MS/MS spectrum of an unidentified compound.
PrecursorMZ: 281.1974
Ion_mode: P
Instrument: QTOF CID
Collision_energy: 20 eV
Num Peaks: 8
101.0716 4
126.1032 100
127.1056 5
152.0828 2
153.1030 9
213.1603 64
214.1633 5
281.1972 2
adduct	[M+H]+
formula	C14H24N4O2
groups	urea; pyrazole
smiles	CC(C)OC1CC(NC(=O)N(C)CCn2cccn2)C1
